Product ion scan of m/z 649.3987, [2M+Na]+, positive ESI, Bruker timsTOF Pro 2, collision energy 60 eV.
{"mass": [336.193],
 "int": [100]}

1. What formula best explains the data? C20H27NO2
2. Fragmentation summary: 336.193 C20H27NNaO2+
